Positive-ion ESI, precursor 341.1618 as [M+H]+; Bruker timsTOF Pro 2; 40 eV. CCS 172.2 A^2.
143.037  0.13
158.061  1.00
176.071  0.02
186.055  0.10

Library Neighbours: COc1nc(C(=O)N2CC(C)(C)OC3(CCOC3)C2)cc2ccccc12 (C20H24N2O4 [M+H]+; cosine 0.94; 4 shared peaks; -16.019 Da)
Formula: C18H20N4O3
Precursor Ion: C18H21N4O3+
Fragments: 186.055 C11H8NO2+, 158.061 C10H8NO+
Smiles: C1C2NC(=O)N(C)C2CCN1C(=O)c1cc2ccccc2c(OC)n1
